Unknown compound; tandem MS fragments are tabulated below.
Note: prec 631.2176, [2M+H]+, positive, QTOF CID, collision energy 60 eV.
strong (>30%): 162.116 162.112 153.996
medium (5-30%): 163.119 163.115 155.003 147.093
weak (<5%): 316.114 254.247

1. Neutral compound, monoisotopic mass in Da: 315.1041
2. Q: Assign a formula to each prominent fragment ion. 162.116 C10H14N2+, 153.996 C6H4NO2S+, 147.093 C9H11N2+
3. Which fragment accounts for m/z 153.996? C6H4NO2S+
4. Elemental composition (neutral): C16H17N3O2S
5. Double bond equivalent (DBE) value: 10
6. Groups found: amide; aniline nitrogen; benzene ring; thiophene
7. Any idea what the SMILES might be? CCN1CCN(C(=O)c2cc(C(N)=O)cs2)c2ccccc21
